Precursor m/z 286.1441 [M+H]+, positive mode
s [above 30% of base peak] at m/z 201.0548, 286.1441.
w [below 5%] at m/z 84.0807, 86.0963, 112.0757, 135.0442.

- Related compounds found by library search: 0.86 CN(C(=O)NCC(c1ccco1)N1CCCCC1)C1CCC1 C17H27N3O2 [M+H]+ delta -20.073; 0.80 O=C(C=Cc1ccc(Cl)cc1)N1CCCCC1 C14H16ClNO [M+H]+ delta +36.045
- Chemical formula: C17H19NO3
- Likely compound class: Alkaloids and derivatives
- Anyone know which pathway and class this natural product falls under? Alkaloids > Lysine alkaloids
- What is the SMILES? O=C(C=CC=Cc1ccc2c(c1)OCO2)N1CCCCC1
- Which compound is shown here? piperine
- Genus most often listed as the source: Piper
- Instrument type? Orbitrap ID-X
- Energy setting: 20% (normalized)
